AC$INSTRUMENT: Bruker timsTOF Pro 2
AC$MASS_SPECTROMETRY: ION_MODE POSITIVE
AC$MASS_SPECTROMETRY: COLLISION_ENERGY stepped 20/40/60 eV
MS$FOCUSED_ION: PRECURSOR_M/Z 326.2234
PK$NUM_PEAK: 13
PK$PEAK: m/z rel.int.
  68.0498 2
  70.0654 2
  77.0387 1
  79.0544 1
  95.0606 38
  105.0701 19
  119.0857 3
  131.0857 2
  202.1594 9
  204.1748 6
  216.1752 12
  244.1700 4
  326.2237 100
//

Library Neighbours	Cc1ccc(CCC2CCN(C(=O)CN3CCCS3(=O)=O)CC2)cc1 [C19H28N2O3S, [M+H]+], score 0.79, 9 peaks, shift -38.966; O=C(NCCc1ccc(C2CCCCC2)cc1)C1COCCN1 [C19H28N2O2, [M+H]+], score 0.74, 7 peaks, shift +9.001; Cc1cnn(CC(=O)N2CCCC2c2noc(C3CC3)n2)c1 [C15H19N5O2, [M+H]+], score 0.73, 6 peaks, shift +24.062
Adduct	[M+H]+
Neutral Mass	325.2154
Candidate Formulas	C12H29ClFN7 (+1.3 ppm), C20H27N3O (+2.2 ppm), C14H29F2N3O3 (-4.8 ppm), C15H27F4N3 (+6.2 ppm); 16 CHNOPSFCl formulas within 10 ppm
Formula	C20H27N3O
Rdbe	9
Smiles	c1cc(C)ccc1CCC1CCN(C(=O)Cn2cc(C)cn2)CC1
